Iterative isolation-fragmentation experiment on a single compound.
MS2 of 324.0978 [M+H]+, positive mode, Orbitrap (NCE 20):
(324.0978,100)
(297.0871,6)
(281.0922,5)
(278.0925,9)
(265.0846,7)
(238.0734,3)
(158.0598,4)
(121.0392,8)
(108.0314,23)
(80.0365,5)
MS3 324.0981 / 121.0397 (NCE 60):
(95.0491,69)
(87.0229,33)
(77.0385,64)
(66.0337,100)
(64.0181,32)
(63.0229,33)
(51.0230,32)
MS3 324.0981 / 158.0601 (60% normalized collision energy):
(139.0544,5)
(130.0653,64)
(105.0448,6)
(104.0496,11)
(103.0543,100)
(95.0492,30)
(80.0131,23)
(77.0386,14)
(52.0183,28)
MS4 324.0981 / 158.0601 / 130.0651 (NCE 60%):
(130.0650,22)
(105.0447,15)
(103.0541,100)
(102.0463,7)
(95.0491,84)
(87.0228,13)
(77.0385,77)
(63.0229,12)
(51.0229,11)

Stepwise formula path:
C17H14N3O4+, minus C7H6N2O3 gives C10H8NO+, minus CO gives C9H8N+
{"formula": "C17H13N3O4", "smiles": "c1cc(C(=O)Nc2ccc(OCC(=O)O)c3ccccc23)cnn1"}
